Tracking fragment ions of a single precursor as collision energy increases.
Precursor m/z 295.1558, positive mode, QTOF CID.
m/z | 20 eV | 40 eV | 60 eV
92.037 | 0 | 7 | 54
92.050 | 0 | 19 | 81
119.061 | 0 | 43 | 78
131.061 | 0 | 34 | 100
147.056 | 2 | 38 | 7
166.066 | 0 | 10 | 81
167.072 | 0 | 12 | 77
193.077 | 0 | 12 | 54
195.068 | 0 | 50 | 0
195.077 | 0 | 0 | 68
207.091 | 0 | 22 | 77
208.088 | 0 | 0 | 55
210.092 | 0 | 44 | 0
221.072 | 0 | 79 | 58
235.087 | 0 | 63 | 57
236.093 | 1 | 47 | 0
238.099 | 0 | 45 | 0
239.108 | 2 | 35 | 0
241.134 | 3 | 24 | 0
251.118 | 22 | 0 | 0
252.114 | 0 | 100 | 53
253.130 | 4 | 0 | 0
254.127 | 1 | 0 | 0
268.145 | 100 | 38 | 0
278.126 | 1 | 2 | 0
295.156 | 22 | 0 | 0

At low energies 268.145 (C16H18N3O+) dominates the spectrum; 131.061 (C8H7N2+) does so at high energies.
adduct	[M+H]+
fragments	268.145 C16H18N3O+; 252.114 C15H14N3O+; 251.118 C16H15N2O+; 238.099 C14H12N3O+; 236.093 C15H12N2O+; 235.087 C15H11N2O+; 221.072 C14H9N2O+; 208.088 C13H10N3+
formula	C17H18N4O
name	1-(4-cyclopropylpyrimidine-5-carbonyl)-4-methyl-1,2,3,4-tetrahydroquinoxaline
smiles	c1cccc2c1N(C(=O)c1cncnc1C1CC1)CCN2C
